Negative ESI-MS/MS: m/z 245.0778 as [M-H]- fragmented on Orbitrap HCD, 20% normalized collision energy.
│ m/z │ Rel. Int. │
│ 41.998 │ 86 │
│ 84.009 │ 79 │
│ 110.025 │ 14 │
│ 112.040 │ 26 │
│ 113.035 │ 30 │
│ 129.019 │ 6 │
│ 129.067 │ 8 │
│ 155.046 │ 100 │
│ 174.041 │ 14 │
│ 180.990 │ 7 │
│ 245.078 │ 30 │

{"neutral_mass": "246.0852", "precursor_ion": "C9H13N2O6-", "fragments": "155.046 C6H7N2O3-; 84.009 C3H2NO2-; 41.998 CNO-", "diagnostic_ions": "41.998 = cyanate", "formula": "C9H14N2O6", "rdbe": "4", "class": "Carbohydrates and carbohydrate conjugates", "groups": "imide; alcohol; urea", "smiles": "O=C1CCN(C2OC(CO)C(O)C2O)C(=O)N1", "name": "5,6-Dihydrouridine"}
